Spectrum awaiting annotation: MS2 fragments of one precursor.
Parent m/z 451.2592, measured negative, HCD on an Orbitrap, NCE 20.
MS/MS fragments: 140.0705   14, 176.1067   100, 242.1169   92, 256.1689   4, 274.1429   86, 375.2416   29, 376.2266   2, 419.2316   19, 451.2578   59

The [M-H]- assignment implies a neutral mass of 451.2592 + 1.0073 = 452.2665 Da.
Filtering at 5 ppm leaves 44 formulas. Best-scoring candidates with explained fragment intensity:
C21H37N6O3P 0.0 ppm, 100%
C22H37ClN6O2 -0.4 ppm, 100%
C20H33FN8O3 +1.1 ppm, 100%
C17H34F2N8O4 -1.4 ppm, 100%
C27H36N2O4 -2.3 ppm, 100%
Fragment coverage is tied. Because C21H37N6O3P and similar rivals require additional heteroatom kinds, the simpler C27H36N2O4 is chosen (-2.3 ppm; RDBE 11).
Observed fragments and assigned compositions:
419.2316 C26H31N2O3-, loss of methanol (CH4O)
274.1429 C16H20NO3-, loss of C11H15NO
242.1169 C15H16NO2-, loss of C12H19NO2
176.1067 C11H14NO-, loss of C16H21NO3
140.0705 C7H10NO2-, loss of C20H25NO2
Structural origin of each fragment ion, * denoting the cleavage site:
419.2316 *C(=O)C(CC(C)C)NC(=O)C(Cc1ccccc1)NC(=O)c1ccc(C(C)(C)C)cc1
274.1429 *C(Cc1ccccc1)C(=O)NC(CC(C)C)C(=O)OC
242.1169 *C(=O)C(CC(C)C)NC(=O)C(*)Cc1ccccc1
176.1067 *NC(=O)c1ccc(C(C)(C)C)cc1
The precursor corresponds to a C27H36N2O4 species with structure COC(=O)C(CC(C)C)NC(=O)C(Cc1ccccc1)NC(=O)c1ccc(C(C)(C)C)cc1.
